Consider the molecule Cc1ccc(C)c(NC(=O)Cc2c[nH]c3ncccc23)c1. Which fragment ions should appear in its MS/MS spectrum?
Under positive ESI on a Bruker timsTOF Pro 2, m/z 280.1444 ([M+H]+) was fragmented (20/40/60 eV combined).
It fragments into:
280.145 = 75
159.056 = 6
131.061 = 100
122.097 = 2
107.074 = 3
104.050 = 12
78.034 = 2
77.039 = 3
CCS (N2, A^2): 174.2
